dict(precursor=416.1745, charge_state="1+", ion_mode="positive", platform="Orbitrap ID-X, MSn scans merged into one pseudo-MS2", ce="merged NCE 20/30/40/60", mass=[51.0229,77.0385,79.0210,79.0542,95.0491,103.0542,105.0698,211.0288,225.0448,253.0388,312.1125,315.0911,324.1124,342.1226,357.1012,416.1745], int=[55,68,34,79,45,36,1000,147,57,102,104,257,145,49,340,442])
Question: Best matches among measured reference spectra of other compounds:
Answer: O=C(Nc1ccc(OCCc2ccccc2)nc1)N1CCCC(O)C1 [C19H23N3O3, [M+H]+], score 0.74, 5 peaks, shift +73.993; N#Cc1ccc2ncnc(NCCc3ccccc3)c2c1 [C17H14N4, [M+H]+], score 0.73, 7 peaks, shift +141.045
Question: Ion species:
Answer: [M+H]+
Question: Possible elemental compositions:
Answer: C20H25N5O3S (-1.4 ppm), C14H28Cl2FN7O2 (+1.6 ppm), C21H26N3O4P (+2.7 ppm), C20H28ClF2N3S (+2.8 ppm), C10H26ClF4N9S (+3.8 ppm); 62 CHNOPSFCl formulas within 5 ppm
Question: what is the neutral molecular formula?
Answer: C20H25N5O3S
Question: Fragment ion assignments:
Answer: 357.1012 C17H17N4O3S+, 315.0911 C15H15N4O2S+, 105.0698 C8H9+
Question: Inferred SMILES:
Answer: CCCNC(=O)CSc1nc2c(c(=O)n(Cc3ccc(C)cc3)c(=O)n2C)n1C
